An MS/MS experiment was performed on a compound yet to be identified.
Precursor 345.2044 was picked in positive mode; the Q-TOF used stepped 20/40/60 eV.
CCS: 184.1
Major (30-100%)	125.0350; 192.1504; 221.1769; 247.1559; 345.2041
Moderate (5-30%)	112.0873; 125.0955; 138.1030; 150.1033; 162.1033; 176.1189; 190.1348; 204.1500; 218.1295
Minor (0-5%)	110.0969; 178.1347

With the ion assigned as [M+H]+, the free molecule has mass 345.2044 - 1.0073 = 344.1971.
Formula: C17H24N6O2, +3.0 ppm, RDBE 9 (one of 37 candidates at 10 ppm).
Diagnostic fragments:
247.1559 C13H19N4O+, loss of C4H6N2O
221.1769 C12H21N4+, loss of C5H4N2O2
192.1504 C11H18N3+, loss of C6H7N3O2
190.1348 C11H16N3+, loss of C6H9N3O2
125.0350 C5H5N2O2+, loss of C12H20N4
Substructures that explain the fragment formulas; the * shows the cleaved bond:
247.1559 *C(=O)N1CC(c2nc(C(C)C)n[nH]2)C(C2CC2)C1
221.1769 *N1CC(c2nc(C(C)C)n[nH]2)C(C2CC2)C1
125.0350 *C(=O)c1c[nH]c(=O)n1C
The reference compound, CC(C)c1n[nH]c(C2CN(C(=O)c3c[nH]c(=O)n3C)CC2C2CC2)n1, has the formula C17H24N6O2.
